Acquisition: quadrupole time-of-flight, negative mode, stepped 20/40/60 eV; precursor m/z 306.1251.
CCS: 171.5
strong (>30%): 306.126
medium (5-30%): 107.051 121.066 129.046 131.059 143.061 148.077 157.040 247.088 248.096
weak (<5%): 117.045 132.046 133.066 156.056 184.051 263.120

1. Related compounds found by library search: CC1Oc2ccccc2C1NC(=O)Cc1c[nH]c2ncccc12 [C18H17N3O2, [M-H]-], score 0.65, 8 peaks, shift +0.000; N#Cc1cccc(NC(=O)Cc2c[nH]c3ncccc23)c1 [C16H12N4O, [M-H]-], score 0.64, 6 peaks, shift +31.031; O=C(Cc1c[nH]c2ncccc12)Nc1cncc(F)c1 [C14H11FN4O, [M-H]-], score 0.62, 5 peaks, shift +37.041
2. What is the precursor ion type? [M-H]-
3. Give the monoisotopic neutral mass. 307.1321
4. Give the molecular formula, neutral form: C18H17N3O2
5. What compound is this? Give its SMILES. Cc1ccc2c(c1)C(NC(=O)Cc1c[nH]c3ncccc13)CO2
6. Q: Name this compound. N-(5-methyl-2,3-dihydro-1-benzofuran-3-yl)-2-{1H-pyrrolo[2,3-b]pyridin-3-yl}acetamide
